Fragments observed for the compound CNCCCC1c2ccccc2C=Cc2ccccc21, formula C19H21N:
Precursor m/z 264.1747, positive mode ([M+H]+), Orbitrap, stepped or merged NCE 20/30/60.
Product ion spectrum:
strong (>30%): 155.086 191.086 264.175
medium (5-30%): 91.054 105.070 115.054 117.070 129.070 153.070 178.078 190.078 203.086 205.102 233.133
weak (<5%): 204.094 218.110
